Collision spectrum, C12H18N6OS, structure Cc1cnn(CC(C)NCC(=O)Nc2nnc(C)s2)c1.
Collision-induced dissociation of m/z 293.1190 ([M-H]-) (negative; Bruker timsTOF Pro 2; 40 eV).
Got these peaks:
81.0464:218[C4H5N2-] 98.0361:94 114.0122:36[C3H4N3S-] 124.0507:51 138.0672:417 220.1210:999
